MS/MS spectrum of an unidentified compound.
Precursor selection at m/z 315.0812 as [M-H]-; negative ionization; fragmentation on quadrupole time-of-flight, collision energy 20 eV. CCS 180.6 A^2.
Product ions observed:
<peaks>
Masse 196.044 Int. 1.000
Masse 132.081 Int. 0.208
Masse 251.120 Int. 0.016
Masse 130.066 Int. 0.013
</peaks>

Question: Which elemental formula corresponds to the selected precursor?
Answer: C16H15N2O3S-
Question: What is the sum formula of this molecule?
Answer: C16H16N2O3S
Question: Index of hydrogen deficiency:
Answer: 10
Question: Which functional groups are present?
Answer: sulfone; urea; benzene ring
Question: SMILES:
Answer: O=C(Nc1ccccc1)N1CCS(=O)(=O)c2ccccc2C1
